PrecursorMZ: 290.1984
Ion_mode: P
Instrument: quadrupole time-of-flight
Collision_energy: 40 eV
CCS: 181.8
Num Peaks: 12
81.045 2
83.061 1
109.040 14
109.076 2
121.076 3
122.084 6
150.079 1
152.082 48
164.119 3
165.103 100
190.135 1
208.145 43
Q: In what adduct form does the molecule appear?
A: [M+H]+
Q: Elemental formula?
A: C15H23N5O
Q: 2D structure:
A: Cc1cnn(CCNC(=O)c2cc(C(C)(C)C)nn2C)c1
